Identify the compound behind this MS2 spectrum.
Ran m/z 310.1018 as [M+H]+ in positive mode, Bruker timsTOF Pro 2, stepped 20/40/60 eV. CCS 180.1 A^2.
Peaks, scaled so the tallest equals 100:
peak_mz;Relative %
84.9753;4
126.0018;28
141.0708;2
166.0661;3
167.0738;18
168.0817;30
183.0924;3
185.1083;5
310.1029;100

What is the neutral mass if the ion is [M+H]+? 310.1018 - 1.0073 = 309.0945 Da.
Accurate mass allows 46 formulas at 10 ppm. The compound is C17H15N3OS (+3.0 ppm, 12 rings plus double bonds).
With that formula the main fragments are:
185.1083 C12H13N2+, loss of C5H3NOS
183.0924 C12H11N2+, loss of C5H5NOS
168.0817 C12H10N+, loss of C5H6N2OS
167.0738 C12H9N+, loss of C5H7N2OS
126.0018 C5H4NOS+, loss of C12H12N2
Structural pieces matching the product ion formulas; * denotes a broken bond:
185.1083 *NC(c1ccccc1)c1cccnc1
183.0924 *NC(c1ccccc1)c1cccnc1
168.0817 *C(c1ccccc1)c1cccnc1
167.0738 *C(c1ccccc1)c1cccnc1
Final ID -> O=C(NC(c1ccccc1)c1cccnc1)c1csnc1C | C17H15N3OS
